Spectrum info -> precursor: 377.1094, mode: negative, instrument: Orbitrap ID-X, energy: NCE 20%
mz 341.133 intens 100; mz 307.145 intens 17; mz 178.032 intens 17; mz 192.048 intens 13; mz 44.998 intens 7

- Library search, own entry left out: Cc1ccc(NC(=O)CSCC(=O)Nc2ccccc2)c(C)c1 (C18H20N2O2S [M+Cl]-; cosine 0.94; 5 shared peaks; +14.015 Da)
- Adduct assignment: [M+Cl]-
- Neutral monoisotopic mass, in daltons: 342.1402
- Candidate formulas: C19H22N2O2S (-0.6 ppm), C14H25F2O5P (-2.2 ppm), C13H25Cl2FN4O (+3.1 ppm), C21H23ClO2 (+3.9 ppm); 29 CHNOPSFCl formulas within 5 ppm
- State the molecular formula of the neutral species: C19H22N2O2S
- Structure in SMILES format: CCc1ccccc1NC(=O)CSCC(=O)Nc1ccc(C)cc1
- Proper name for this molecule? 2-{[2-(2-ethylanilino)-2-oxoethyl]sulfanyl}-N-(4-methylphenyl)acetamide
